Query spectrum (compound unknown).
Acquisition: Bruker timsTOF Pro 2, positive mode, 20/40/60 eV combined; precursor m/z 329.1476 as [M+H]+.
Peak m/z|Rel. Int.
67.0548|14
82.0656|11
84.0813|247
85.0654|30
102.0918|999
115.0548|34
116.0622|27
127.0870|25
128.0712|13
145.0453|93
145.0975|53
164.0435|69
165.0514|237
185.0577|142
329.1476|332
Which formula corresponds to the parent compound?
C16H19F3N2O2
2D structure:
O=C(NC1(C(F)(F)F)CCc2ccccc21)N1CCCC1CO
